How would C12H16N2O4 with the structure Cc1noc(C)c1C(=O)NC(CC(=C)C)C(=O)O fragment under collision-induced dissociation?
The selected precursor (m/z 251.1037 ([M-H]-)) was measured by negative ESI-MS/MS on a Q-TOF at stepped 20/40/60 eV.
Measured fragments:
"peak_mz","Rel. Int.","assignment"
"65.9986","3","C3NO-"
"80.0507","7","C5H6N-"
"81.0221","2","C4H3NO-"
"82.0300","4","C4H4NO-"
"82.0662","3","C5H8N-"
"83.0141","4",""
"94.0298","2","C5H4NO-"
"96.0456","43","C5H6NO-"
"98.0612","6","C5H8NO-"
"109.0411","7","C5H5N2O-"
"110.0251","6","C5H4NO2-"
"111.0453","6","C6H7O2-"
"139.0516","25","C6H7N2O2-"
"150.0926","4",""
"151.0516","17","C7H7N2O2-"
"152.0591","5","C7H8N2O2-"
"196.0492","3","C8H8N2O4-"
"207.1139","44","C11H15N2O2-"
"251.1039","100","C12H15N2O4-"
